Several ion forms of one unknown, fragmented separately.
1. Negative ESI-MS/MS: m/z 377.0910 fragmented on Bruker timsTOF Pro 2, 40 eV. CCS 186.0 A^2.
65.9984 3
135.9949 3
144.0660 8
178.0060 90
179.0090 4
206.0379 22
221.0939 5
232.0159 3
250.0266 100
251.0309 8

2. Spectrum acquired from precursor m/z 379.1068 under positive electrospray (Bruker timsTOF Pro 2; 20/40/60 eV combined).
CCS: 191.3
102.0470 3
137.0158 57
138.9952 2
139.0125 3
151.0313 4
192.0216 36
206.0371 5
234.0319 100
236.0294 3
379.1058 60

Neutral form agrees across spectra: 378.0983 from 377.0910 as [M-H]-, 378.0995 from 379.1068 as [M+H]+.
Formula: C18H19ClN2O5
Fragments: from the [M-H]- precursor, 221.0939 C11H13N2O3-; 206.0379 C11H9ClNO-; 178.0060 C9H5ClNO-; 144.0660 C6H10NO3-
Smiles: O=C(O)CC1CN(C(=O)CCc2ncc(-c3ccccc3Cl)o2)CCO1
